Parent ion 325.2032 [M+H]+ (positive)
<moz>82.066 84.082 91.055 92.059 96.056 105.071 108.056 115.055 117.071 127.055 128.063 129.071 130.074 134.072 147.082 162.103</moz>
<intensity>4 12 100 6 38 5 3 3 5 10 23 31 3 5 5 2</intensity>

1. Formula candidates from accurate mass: C17H29N2O2P (-2.3 ppm), C19H24N4O (+2.8 ppm), C15H29FO6 (+3.4 ppm), C15H30ClFN2O2 (-6.4 ppm); 23 CHNOPSFCl formulas within 10 ppm
2. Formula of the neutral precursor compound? C19H24N4O
3. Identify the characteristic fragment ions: 91.055 = benzyl/tropylium, 84.082 = tetrahydropyridinium (piperidine type)
4. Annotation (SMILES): c1ccccc1CCCC(=O)N1CCC(Nc2cccnn2)CC1
5. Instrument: Bruker timsTOF Pro 2
6. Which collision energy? 60 eV
7. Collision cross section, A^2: 174.3
